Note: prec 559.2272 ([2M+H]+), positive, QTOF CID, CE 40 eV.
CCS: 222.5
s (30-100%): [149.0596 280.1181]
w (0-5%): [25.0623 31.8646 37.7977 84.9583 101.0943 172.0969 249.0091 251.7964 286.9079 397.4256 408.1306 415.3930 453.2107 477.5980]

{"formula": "C14H17NO5", "fragments": "280.1181 C14H18NO5+, 149.0596 C9H9O2+", "rdbe": "7", "name": "4-(4-methoxy-2-methylbenzoyl)morpholine-3-carboxylic acid", "smiles": "OC(=O)C1COCCN1C(=O)c1ccc(OC)cc1C"}
